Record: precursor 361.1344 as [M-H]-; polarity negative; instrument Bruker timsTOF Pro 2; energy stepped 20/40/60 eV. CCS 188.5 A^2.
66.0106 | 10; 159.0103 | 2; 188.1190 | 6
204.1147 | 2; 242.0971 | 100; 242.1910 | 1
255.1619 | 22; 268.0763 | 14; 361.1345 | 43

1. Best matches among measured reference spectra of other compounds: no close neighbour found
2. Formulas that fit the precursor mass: C17H22N4O3S (+1.1 ppm), C19H23ClF4 (-2.1 ppm), C16H26O7S (+4.8 ppm), C11H22ClF3N6O2 (-7.8 ppm), C12H20F2N8OS (-8.9 ppm); 92 CHNOPSFCl formulas within 10 ppm
3. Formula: C17H22N4O3S
4. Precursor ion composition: C17H21N4O3S-
5. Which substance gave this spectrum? 2-{[3-(2-cyclopentylethyl)-1H-1,2,4-triazol-5-yl]sulfonyl}-N-phenylacetamide
6. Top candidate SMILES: O=C(CS(=O)(=O)c1nc(CCC2CCCC2)n[nH]1)Nc1ccccc1
